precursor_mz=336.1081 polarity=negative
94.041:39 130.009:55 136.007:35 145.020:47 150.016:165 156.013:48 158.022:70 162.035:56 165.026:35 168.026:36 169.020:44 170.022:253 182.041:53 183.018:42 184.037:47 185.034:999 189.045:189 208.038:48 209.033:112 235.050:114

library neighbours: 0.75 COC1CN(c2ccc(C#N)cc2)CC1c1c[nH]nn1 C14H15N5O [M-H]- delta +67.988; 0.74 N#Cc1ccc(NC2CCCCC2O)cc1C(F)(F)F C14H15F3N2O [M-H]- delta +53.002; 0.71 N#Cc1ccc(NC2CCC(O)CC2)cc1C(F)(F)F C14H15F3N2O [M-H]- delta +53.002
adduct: [M-H]-
formula: C15H14F3N5O
groups: methoxy; aniline nitrogen; nitrile; benzene ring; pyrrolidine; trifluoromethyl
smiles: n1n[nH]cc1C1CN(c2ccc(C#N)c(C(F)(F)F)c2)CC1OC
instrument: Bruker timsTOF Pro 2
collision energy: 60 eV
ccs: 179.8
